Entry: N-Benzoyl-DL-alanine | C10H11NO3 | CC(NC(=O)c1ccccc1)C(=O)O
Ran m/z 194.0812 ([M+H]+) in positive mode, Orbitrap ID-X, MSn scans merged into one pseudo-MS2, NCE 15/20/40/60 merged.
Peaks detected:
# major
51.0229; 77.0384; 95.0489; 105.0333
# moderate
53.0384; 134.0599; 162.0548
